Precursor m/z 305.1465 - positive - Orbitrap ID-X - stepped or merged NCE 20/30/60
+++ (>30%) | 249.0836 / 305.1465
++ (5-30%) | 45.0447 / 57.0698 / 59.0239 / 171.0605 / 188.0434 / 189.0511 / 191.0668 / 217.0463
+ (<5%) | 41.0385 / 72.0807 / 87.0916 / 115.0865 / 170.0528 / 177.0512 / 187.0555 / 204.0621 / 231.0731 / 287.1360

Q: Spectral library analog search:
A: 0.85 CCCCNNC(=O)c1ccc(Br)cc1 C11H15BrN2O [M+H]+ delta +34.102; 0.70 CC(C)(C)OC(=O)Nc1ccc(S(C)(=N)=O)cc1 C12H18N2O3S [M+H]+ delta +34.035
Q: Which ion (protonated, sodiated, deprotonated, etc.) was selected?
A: [M+H]+
Q: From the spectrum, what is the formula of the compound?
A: C17H18F2N2O
Q: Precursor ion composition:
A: C17H19F2N2O+
Q: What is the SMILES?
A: c1ccc(F)c(F)c1-c1ccc(C(=O)NNCCCC)cc1
